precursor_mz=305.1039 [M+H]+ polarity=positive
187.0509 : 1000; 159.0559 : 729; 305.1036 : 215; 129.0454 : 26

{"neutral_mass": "304.0960", "candidate_formulas": "C9H14ClFN8O (+1.0 ppm), C17H12N4O2 (+2.0 ppm), C12H13ClN8 (+4.8 ppm), C14H22ClO3P (-9.5 ppm); 53 CHNOPSFCl formulas within 10 ppm", "formula": "C17H12N4O2", "fragments": "187.0509 C10H7N2O2+; 159.0559 C9H7N2O+", "smiles": "N#Cc1ccccc1NC(=O)Cn1cnc2ccccc2c1=O", "instrument": "Bruker timsTOF Pro 2", "collision_energy": "20 eV", "ccs": "168.0"}
